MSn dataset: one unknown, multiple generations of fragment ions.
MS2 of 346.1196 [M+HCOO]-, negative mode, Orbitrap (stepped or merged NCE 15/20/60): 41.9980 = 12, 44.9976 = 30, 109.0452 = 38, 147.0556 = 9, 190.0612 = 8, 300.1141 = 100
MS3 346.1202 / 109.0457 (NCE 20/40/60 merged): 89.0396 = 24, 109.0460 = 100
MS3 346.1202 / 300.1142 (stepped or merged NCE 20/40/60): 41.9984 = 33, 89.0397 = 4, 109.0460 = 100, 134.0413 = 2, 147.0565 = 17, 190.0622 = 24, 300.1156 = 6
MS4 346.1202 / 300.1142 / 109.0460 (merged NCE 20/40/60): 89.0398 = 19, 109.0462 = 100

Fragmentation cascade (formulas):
C17H17FN3O4-, minus C10H11N3O4 gives C7H6F-
C17H17FN3O4-, minus CH2O2 gives C16H15FN3O2-, minus C9H9N3O2 gives C7H6F-
Candidate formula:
C16H16FN3O2
What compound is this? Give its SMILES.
O=C(Cc1cccc(F)c1)NC1CCc2n[nH]c(=O)cc2C1
